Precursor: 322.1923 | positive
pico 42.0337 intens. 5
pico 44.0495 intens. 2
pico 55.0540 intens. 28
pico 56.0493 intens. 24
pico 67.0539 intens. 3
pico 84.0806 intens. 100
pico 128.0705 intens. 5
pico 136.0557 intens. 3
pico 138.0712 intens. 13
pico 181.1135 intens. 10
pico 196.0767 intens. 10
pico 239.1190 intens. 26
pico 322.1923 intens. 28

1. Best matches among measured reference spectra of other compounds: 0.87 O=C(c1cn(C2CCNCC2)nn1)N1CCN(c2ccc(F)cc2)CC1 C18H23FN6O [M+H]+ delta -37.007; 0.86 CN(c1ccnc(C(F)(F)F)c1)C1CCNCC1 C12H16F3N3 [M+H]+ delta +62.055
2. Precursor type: [M+H]+
3. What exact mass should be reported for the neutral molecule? 321.1853
4. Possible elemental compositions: C17H24FN3O2 (-0.7 ppm), C18H28NO2P (-2.3 ppm), C19H28ClNO (-2.9 ppm), C10H21F2N9O (+4.1 ppm), C14H25F2N3O3 (-4.3 ppm); 10 CHNOPSFCl formulas within 5 ppm
5. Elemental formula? C17H24FN3O2
6. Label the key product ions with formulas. 239.1190 C12H16FN2O2+, 138.0712 C8H9FN+, 84.0806 C5H10N+, 56.0493 C3H6N+, 55.0540 C4H7+
7. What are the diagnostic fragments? 84.0806 = tetrahydropyridinium (piperidine type)
8. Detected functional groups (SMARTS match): amide; secondary amine; aniline nitrogen; benzene ring; piperidine; piperazine; aryl fluoride
9. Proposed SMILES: O=C(COC1CCNCC1)N1CCN(c2ccc(F)cc2)CC1
10. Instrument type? Orbitrap ID-X, MSn scans merged into one pseudo-MS2
11. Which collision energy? NCE 20/30/40/60 merged
